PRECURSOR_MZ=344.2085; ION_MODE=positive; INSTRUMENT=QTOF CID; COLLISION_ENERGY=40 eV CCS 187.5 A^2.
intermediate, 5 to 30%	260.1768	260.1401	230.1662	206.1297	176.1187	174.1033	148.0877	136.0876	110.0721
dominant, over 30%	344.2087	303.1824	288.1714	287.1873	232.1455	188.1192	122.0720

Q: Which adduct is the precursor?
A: [M+H]+
Q: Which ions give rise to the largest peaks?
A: 232.1455 C13H18N3O+; 188.1192 C11H14N3+; 122.0720 C6H8N3+
Q: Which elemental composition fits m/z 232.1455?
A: C13H18N3O+
Q: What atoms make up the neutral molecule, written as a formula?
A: C18H25N5O2
Q: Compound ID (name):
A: rac-2-methyl-4-{4-[(2R,3S)-3-(3-methyl-1,2,4-oxadiazol-5-yl)oxan-2-yl]piperidin-1-yl}pyrimidine
Q: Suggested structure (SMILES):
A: C1COC(C2CCN(c3ccnc(C)n3)CC2)C(c2nc(C)no2)C1
